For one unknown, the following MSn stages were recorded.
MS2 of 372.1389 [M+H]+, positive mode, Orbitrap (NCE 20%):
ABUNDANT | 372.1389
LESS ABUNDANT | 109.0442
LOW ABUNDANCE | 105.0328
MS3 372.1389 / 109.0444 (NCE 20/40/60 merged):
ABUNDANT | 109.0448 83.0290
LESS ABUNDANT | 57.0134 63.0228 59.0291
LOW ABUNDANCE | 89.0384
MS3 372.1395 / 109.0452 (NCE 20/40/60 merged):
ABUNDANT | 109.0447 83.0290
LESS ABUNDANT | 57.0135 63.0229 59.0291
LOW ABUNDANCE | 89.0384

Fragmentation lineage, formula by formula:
C24H19FNO2+, minus C17H13NO2 gives C7H6F+
C24H19FNO2+, minus C17H13NO2 gives C7H6F+
formula: C24H18FNO2
smiles: Cc1ccc2c(c1)c(=O)c(C(=O)c1ccccc1)cn2Cc1ccccc1F
